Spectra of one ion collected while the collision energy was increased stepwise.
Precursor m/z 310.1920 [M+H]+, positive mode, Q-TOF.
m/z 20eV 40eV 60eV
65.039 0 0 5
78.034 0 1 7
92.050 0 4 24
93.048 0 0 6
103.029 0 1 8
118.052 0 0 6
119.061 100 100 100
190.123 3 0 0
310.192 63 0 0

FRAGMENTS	119.061 C7H7N2+; 92.050 C6H6N+
FORMULA	C19H23N3O
SMILES	C1(CO)CN(Cc2cc(C#N)n(C)c2)CCC1c1ccccc1
